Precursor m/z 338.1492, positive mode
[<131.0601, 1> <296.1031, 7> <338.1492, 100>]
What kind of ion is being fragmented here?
[M+H]+
Formula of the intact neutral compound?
C19H19N3O3
Which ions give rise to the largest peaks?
296.1031 C16H14N3O3+
Which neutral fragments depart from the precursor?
C3H6 (propene) to 296.1031
What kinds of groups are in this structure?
amide; benzene ring; imidazole
Compound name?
N-{[1-(PROPAN-2-YL)-1H-1,3-BENZODIAZOL-5-YL]METHYL}-2H-1,3-BENZODIOXOLE-5-CARBOXAMIDE
Predicted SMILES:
CC(C)n1cnc2cc(CNC(=O)c3ccc4c(c3)OCO4)ccc21
MS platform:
Orbitrap ID-X
Energy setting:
20% (normalized)
